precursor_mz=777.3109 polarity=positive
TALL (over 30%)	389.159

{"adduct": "[2M+H]+", "neutral_mass": "388.1511", "formula": "C20H19F3N4O", "fragments": "389.159 C20H20F3N4O+", "instrument": "Bruker timsTOF Pro 2", "collision_energy": "40 eV", "ccs": "273.9"}
